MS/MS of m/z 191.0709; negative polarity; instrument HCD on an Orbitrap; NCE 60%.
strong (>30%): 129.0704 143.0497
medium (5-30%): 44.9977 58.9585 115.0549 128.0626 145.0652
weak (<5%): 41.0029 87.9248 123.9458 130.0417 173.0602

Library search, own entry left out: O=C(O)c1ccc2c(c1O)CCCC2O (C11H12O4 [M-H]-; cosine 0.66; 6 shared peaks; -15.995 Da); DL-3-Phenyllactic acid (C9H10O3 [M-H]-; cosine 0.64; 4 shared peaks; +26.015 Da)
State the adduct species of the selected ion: [M-H]-
What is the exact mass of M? 192.0786
Candidate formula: C11H12O3
Substructures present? carboxylic acid; alcohol; benzene ring
Can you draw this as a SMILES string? O=C(O)C1(O)CCc2ccccc2C1
